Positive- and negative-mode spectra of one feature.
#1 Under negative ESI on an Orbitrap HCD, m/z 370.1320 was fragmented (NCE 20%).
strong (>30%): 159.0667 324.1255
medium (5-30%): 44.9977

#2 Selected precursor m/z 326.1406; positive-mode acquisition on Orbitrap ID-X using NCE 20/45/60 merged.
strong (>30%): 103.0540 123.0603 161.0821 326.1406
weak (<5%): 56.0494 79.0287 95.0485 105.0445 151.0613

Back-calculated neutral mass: 325.1338 from 370.1320 as [M+HCOO]-, 325.1333 from 326.1406 as [M+H]+.
Give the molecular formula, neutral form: C17H16FN5O. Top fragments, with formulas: from the [M+H]+ precursor, 161.0821 C8H9N4+; 123.0603 C8H8F+; 103.0540 C8H7+; 56.0494 C3H6N+. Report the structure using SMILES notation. N(CCc1ccc(F)cc1)C(=O)c1ccc2nnc(C3CC3)n2n1.
